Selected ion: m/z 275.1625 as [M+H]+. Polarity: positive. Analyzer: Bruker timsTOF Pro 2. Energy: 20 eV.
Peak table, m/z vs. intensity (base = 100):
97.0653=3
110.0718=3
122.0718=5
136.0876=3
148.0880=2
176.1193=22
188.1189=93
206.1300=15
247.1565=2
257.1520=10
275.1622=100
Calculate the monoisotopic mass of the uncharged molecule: 274.1542. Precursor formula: C13H19N6O+. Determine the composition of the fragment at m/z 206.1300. C11H16N3O+. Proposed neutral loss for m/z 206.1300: C2H3N3. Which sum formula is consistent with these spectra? C13H18N6O. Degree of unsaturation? 8. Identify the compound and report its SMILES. c1cc(C)nc(N2CCCC(O)(Cn3ccnn3)C2)n1. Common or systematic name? 1-(4-methylpyrimidin-2-yl)-3-[(1H-1,2,3-triazol-1-yl)methyl]piperidin-3-ol.
